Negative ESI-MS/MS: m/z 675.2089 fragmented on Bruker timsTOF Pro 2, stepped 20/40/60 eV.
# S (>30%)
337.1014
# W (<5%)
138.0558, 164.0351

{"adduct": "[2M-H]-", "formula": "C16H16F2N2O4", "smiles": "Cc1cc(O)cc(=O)n1CC(=O)NCc1cccc(OC(F)F)c1"}
